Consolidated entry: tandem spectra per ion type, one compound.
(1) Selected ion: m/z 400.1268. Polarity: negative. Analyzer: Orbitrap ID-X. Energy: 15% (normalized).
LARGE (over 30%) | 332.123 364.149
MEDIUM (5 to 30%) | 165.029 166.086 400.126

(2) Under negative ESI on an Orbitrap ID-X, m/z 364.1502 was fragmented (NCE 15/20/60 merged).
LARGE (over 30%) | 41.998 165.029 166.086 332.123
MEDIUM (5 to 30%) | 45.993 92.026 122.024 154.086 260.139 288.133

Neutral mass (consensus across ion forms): 365.1574 from 400.1268 as [M+Cl]-; 365.1575 from 364.1502 as [M-H]-
Formula: C17H23N3O6
Fragments: from the [M-H]- precursor, 332.123 C16H18N3O5-; 166.086 C9H12NO2-; 165.029 C7H5N2O3-; 122.024 C6H4NO2-; 41.998 CNO-
Smiles: COC(=O)C(CC(C)C)NC(=O)CCNC(=O)c1ccc([N+](=O)[O-])cc1
